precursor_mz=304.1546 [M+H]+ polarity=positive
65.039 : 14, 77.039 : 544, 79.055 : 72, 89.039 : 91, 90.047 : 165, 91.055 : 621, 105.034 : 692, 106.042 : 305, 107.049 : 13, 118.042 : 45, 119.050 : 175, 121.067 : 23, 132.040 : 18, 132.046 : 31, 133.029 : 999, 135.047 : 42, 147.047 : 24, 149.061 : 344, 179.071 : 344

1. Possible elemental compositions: C9H23ClFN5O3 (-0.1 ppm), C17H21NO4 (+0.9 ppm), C15H23F2NOS (+1.6 ppm), C8H20F3N7S (+6.7 ppm), C15H18FN5O (-7.3 ppm); 23 CHNOPSFCl formulas within 10 ppm
2. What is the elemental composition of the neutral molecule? C17H21NO4
3. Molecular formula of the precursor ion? C17H22NO4+
4. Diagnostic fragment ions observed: 105.034 = benzoyl, 91.055 = benzyl/tropylium, 77.039 = phenyl
5. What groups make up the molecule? ester, amide, methoxy, benzene ring
6. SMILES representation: COC(=O)c1cc(CNC(=O)CC2C=CCC2)ccc1OC
7. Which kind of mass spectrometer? Bruker timsTOF Pro 2
8. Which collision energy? 60 eV
9. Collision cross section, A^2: 175.3
